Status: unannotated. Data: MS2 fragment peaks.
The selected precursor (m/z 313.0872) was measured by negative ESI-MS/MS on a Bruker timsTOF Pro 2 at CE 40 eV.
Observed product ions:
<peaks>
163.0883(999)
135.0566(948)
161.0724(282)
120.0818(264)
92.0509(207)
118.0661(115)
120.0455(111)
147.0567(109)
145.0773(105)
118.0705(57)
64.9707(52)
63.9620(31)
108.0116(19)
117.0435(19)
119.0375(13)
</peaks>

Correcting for [M-H]-, the parent compound comes out at 313.0872 + 1.0073 = 314.0945 Da.
Q: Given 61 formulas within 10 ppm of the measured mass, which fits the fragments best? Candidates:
C14H14N6OS -1.6 ppm, 97%
C11H12F2N6O3 +1.9 ppm, 96%
C9H14F4N6S +2.5 ppm, 97%
C13H18N2O5S +2.7 ppm, 100%
C11H15FN6O2S -5.2 ppm, 100%
Equal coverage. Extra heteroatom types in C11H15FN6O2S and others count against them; C13H18N2O5S stands (+2.7 ppm, RDBE 6).
Annotated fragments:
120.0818 C8H10N-, loss of C5H7NO5S
120.0455 C7H6NO-, loss of C6H11NO4S
118.0661 C8H8N-, loss of C5H9NO5S
92.0509 C6H6N-, loss of C7H11NO5S
64.9707 HO2S-, loss of C13H16N2O3
63.9620 O2S-, loss of C13H17N2O3
Annotated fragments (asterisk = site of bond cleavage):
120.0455 *NC(=O)c1ccc(*)cc1
ID: CCNS(=O)(=O)c1ccc(C(=O)NCCC(=O)OC)cc1  FORMULA: C13H18N2O5S
